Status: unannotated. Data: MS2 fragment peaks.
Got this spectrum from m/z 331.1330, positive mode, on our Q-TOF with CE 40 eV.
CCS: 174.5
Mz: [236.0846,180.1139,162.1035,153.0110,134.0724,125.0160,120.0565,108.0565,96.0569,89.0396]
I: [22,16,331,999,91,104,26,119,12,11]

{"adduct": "[M+H]+", "formula": "C17H19ClN4O", "groups": "amide; aniline nitrogen; benzene ring; piperidine; aryl chloride", "smiles": "Cc1ccc(C(=O)NC2CCCN(c3cccnn3)C2)c(Cl)c1", "name": "2-chloro-4-methyl-N-[1-(pyridazin-3-yl)piperidin-3-yl]benzamide"}
